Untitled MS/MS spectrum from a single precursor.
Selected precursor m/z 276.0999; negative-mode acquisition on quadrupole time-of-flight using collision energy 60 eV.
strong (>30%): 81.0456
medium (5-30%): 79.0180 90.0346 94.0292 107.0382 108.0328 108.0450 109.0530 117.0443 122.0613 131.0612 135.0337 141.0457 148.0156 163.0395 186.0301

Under [M-H]-, neutral M equals 276.0999 + 1.0073 = 277.1072 Da.
A 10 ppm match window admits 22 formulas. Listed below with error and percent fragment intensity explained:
C10H16FN3O5 -0.8 ppm, 87%
C13H15N3O4 +3.3 ppm, 98%
C11H12FN7O -5.6 ppm, 97%
C8H16ClN7O2 +6.4 ppm, 90%
C8H13F2N7O2 -9.8 ppm, 90%
Fragment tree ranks C13H15N3O4 first (+3.3 ppm, RDBE 8).
Product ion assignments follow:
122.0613 C7H8NO-, loss of C6H6N2O3
108.0450 C6H6NO-, loss of C7H8N2O3
107.0382 C6H5NO-, loss of C7H9N2O3
94.0292 C5H4NO-, loss of C8H10N2O3
81.0456 C4H5N2-, loss of C9H9NO4
Which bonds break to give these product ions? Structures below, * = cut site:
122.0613 *c1cc(CN(*)C)oc1C
81.0456 *c1cc(C)[nH]n1
In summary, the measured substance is Cc1cc(C(=O)N(C)Cc2cc(C(=O)O)c(C)o2)n[nH]1, of composition C13H15N3O4.
